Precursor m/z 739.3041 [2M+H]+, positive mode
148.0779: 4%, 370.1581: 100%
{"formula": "C20H20FN3O3", "smiles": "CN(C(=O)c1cc2c(cc1F)NC(=O)CC2)C1CCOC1c1cccnc1", "instrument": "Bruker timsTOF Pro 2", "collision_energy": "40 eV"}
